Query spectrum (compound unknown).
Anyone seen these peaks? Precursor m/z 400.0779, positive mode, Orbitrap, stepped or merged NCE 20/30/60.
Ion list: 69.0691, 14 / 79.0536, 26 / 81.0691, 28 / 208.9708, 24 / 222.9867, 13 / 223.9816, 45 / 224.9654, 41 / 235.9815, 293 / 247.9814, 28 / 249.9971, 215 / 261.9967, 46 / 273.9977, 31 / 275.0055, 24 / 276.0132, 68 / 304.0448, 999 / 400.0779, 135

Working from [M+H]+: M = 400.0779 - 1.0073 = 399.0706 Da.
Allowing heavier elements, C18H18BrN5O fits at +2.9 ppm (RDBE 12).
Fragment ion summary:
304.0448 C14H15BrN3+, loss of C4H4N2O
276.0132 C12H11BrN3+, loss of C6H8N2O
273.9977 C12H9BrN3+, loss of C6H10N2O
261.9967 C11H9BrN3+, loss of C7H10N2O
249.9971 C10H9BrN3+, loss of C8H10N2O
235.9815 C9H7BrN3+, loss of C9H12N2O
223.9816 C8H7BrN3+, loss of C10H12N2O
Correct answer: Brc1ccc2nc(N3CCC(COc4cnccn4)CC3)ncc2c1 with formula C18H18BrN5O
